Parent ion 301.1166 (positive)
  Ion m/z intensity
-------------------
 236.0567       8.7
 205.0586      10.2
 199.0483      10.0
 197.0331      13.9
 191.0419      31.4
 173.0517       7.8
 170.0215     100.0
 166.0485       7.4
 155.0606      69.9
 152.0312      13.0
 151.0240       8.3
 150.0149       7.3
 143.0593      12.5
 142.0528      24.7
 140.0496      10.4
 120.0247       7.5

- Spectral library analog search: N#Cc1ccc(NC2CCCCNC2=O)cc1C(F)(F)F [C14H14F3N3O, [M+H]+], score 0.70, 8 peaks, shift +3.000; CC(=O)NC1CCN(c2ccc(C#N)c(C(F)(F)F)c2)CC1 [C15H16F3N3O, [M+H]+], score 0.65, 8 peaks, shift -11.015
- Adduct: [M+H]+
- Give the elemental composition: C14H15F3N2O2
- Elemental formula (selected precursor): C14H16F3N2O2+
- Give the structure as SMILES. COC1CC(CO)N(c2ccc(C#N)c(C(F)(F)F)c2)C1
- Which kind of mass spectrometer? Bruker timsTOF Pro 2
- Collision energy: 60 eV
- Collision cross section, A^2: 168.7
